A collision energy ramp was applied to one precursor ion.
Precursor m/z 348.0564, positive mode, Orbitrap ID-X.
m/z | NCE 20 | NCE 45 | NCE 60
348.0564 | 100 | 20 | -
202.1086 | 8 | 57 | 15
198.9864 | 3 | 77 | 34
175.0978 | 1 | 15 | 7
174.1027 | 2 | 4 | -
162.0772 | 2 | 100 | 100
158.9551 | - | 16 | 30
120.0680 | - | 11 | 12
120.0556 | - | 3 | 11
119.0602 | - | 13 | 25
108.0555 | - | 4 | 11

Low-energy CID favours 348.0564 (C13H15BrN7+), whereas high-energy CID favours 162.0772 (C7H8N5+).
Q: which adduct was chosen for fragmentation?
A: [M+H]+
Q: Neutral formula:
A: C13H14BrN7
Q: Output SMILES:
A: Cc1cc(N2CC(Cn3cc(Br)cn3)C2)n2ncnc2n1
